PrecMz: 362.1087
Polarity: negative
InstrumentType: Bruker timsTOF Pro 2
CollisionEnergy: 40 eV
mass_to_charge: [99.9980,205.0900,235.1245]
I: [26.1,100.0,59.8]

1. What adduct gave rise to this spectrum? [M-H]-
2. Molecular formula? C19H17N5OS
3. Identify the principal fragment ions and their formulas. 235.1245 C16H15N2-; 205.0900 C15H11N-; 99.9980 C2H2N3S-
4. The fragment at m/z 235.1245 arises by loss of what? C3HN3OS
5. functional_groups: urea; benzene ring; indole
6. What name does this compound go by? 1-[2-(1H-indol-3-yl)-2-phenylethyl]-3-(1,3,4-thiadiazol-2-yl)urea
7. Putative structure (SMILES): O=C(NCC(c1ccccc1)c1c[nH]c2ccccc12)Nc1nncs1
